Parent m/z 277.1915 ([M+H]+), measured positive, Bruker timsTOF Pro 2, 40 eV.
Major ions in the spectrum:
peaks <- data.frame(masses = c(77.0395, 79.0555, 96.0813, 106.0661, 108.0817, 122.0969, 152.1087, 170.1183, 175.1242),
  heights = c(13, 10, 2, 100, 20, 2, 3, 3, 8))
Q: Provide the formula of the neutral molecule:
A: C16H24N2O2
Q: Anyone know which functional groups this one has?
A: alcohol, tertiary amine, pyridine, pyrrolidine
Q: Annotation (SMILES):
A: Cc1cncc(CN2CCCC2C2COCCC2O)c1
